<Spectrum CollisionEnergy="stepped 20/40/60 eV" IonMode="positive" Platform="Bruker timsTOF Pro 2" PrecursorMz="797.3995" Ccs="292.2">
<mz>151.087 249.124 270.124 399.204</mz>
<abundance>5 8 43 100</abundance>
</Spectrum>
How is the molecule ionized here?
[2M+H]+
Monoisotopic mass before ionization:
398.1954
Elemental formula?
C21H26N4O4
Which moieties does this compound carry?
carboxylic acid, amide, benzene ring, piperidine, pyrazole
Structure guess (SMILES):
CC(C)(C)c1cc(C(=O)Nc2ccc(C(=O)N3CCC(C(=O)O)CC3)cc2)[nH]n1
